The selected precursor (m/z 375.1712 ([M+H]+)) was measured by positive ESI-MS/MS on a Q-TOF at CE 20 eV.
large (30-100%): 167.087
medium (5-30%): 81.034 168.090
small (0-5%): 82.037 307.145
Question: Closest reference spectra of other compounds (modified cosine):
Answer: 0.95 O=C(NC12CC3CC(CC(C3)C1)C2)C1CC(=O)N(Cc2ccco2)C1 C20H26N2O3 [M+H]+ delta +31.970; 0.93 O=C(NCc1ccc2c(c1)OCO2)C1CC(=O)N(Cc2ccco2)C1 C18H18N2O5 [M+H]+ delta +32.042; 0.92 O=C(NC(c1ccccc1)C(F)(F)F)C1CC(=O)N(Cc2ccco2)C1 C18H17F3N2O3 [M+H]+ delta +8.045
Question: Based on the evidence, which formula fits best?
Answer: C23H22N2O3
Question: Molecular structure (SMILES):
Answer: c1(C(NC(=O)C2CC(=O)N(Cc3ccco3)C2)c2ccccc2)ccccc1
